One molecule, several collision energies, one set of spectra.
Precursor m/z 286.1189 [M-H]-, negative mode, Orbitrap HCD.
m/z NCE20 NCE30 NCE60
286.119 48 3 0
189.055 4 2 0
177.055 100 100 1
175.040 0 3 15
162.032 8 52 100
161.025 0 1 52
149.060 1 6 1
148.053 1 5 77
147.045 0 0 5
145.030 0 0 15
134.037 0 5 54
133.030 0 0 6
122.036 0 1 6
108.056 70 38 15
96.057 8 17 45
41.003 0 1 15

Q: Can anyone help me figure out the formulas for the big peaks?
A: 175.040 C10H7O3-; 148.053 C9H8O2-; 145.030 C9H5O2-; 134.037 C8H6O2-; 108.056 C5H6N3-; 96.057 C4H6N3-; 41.003 C2HO-
Q: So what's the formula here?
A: C15H17N3O3
Q: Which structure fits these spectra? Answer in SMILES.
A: COc1ccc2c(c1)CC(C(=O)Nc1cc(C)[nH]n1)CO2
